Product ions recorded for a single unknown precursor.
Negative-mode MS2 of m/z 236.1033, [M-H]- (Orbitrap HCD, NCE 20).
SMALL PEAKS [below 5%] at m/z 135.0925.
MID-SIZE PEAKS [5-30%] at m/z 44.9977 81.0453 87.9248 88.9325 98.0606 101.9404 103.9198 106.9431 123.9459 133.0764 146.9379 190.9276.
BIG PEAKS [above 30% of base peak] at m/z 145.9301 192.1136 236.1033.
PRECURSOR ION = C11H14N3O3-
FRAGMENTS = 192.1136 C10H14N3O-; 133.0764 C8H9N2-; 98.0606 C5H8NO-; 81.0453 C4H5N2-; 44.9977 CHO2-
NEUTRAL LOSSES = CO2 (carbon dioxide) to 192.1136
FORMULA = C11H15N3O3
RDBE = 6
GROUPS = carboxylic acid, lactam, pyrazole
SMILES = CN1C(=O)CCC(C(=O)O)C1c1cnn(C)c1
